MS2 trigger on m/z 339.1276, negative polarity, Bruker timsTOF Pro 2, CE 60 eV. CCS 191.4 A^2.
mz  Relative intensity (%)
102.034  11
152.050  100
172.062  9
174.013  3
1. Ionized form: [M-H]-
2. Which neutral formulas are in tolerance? C18H26ClO2P (-3.0 ppm), C18H17FN4O2 (+3.9 ppm), C14H26Cl2N2O3 (+8.3 ppm); 58 CHNOPSFCl formulas within 10 ppm
3. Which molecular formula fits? C18H17FN4O2
4. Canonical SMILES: Fc1cc(-c2ccncc2)ccc1CNc1nnc(C2CCCO2)o1
